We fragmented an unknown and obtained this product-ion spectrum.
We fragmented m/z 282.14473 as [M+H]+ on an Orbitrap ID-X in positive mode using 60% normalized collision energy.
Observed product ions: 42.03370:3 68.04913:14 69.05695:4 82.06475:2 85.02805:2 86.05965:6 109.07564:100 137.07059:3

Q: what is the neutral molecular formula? C13H19N3O4. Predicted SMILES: C1CN(C(=O)Cc2c(C)n[nH]c2C)CC(CC(=O)O)O1. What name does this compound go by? 2-{4-[2-(3,5-dimethyl-1H-pyrazol-4-yl)acetyl]morpholin-2-yl}acetic acid.
